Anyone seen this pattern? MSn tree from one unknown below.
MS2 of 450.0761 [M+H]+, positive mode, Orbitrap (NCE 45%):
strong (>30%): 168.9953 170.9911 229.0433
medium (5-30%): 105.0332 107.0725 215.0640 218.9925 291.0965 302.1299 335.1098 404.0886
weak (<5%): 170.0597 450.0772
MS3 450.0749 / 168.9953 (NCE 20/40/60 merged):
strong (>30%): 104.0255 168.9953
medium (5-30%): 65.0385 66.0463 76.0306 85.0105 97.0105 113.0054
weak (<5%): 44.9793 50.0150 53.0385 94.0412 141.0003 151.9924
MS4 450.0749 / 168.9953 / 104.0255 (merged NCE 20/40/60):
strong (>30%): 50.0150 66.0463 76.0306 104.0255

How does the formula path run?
C20H18F2N3O3S2+, minus C13H13F2N3S gives C7H5O3S+, minus HO2S gives C7H4O+
Formula: C20H17F2N3O3S2
Smiles: Cc1ccc(-n2nc3c(c2NC(=O)c2ccccc2S(=O)(=O)C(F)F)CSC3)cc1
